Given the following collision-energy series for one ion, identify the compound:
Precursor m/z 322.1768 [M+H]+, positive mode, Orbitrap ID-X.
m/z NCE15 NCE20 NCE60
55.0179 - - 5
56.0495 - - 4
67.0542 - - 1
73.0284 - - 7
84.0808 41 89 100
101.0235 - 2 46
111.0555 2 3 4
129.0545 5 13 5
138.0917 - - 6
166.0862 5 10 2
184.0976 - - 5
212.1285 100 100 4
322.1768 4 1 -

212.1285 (C11H18NO3+) dominates at low energy and 84.0808 (C5H10N+) at high energy.
1. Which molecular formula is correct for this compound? C16H23N3O4
2. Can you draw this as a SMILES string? CCOC(=O)CCC(=O)N1CCCC(Oc2ccnc(C)n2)C1
